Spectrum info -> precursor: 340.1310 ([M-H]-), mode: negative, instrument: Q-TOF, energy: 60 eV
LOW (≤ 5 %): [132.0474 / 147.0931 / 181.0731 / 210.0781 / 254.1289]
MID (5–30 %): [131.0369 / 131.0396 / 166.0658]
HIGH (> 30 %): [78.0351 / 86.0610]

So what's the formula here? C18H19N3O4. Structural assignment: O=C(Nc1ccccc1CN(CC)C(C)=O)c1ccc(C(=O)O)nc1.
